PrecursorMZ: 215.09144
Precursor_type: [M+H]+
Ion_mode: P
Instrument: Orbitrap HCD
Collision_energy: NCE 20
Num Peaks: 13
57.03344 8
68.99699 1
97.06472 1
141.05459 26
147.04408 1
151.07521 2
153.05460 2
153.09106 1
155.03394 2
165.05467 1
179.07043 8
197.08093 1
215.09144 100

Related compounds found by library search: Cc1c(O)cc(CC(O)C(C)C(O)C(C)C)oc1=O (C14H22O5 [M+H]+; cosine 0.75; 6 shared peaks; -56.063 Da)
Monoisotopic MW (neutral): 214.0841
Neutral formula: C10H14O5
Ion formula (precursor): C10H15O5+
Write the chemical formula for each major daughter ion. 179.07043 C10H11O3+, 141.05459 C7H9O3+, 57.03344 C3H5O+
Metabolite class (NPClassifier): Polyketides > Cyclic polyketides
Functional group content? alcohol, methoxy
What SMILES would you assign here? CCC(O)c1oc(=O)cc(OC)c1CO
Which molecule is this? (-)-annularin C
